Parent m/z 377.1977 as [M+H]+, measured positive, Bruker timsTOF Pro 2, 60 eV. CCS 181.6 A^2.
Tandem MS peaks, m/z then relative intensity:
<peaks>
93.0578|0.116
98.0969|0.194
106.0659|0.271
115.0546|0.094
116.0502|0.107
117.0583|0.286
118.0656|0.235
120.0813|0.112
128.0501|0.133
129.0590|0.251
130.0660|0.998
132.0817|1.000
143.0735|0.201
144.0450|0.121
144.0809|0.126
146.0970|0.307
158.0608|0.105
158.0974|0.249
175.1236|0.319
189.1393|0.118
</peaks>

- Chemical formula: C22H24N4O2
- Substructure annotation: amide, benzene ring, pyridine, indole
- Putative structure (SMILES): NC(=O)c1cn(CC(=O)N2CCCCCC2c2ccncc2)c2ccccc12
